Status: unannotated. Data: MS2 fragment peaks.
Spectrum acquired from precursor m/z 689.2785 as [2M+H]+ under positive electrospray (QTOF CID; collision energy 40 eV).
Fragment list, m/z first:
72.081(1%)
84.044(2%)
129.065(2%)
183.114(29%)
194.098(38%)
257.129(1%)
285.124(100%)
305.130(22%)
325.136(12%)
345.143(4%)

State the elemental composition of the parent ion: C32H39F6N4O6+
Which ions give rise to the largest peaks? 325.136 C16H19F2N2O3+, 305.130 C16H18FN2O3+
Give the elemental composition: C16H19F3N2O3
How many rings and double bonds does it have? 7
Functional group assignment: amide, lactam, benzene ring, trifluoromethyl
Deduced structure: CCC(CNC(=O)C1CCC(=O)N1)Oc1ccccc1C(F)(F)F
